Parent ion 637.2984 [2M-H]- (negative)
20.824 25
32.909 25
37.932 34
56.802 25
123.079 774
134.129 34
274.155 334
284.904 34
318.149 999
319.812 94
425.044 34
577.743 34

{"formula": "C16H21N3O4", "rdbe": "8", "smiles": "Cc1oc(C(C)C)cc1C(=O)Nc1cnn(C(C)(C)C(=O)O)c1", "name": "2-methyl-2-{4-[2-methyl-5-(propan-2-yl)furan-3-amido]-1H-pyrazol-1-yl}propanoic acid", "instrument": "Bruker timsTOF Pro 2", "collision_energy": "40 eV", "ccs": "258.4"}
